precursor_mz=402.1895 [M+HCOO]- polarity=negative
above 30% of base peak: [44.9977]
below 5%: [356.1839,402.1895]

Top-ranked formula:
C17H23N7O2
Number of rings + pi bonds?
10
Inferred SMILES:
Cc1n[nH]c(C)c1C1CCCN1c1ncnc2c1ncn2C(CO)CO
Instrument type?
Orbitrap ID-X
Energy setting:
NCE 15%
